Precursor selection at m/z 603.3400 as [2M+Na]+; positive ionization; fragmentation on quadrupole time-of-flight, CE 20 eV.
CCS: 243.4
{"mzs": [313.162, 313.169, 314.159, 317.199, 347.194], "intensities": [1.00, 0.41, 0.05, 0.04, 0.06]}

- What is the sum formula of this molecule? C15H22N4O2
- Determine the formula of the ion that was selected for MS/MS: C30H44N8NaO4+
- How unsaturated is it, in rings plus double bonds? 7
